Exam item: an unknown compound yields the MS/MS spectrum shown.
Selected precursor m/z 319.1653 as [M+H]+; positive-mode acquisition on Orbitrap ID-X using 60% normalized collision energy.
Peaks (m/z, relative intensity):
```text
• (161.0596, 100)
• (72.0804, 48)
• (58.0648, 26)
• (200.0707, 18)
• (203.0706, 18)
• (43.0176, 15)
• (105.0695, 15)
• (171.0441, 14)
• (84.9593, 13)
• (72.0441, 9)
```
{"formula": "C17H22N2O4", "smiles": "COc1ccccc1C1C(C(C)=O)=C(O)C(=O)N1CCN(C)C"}
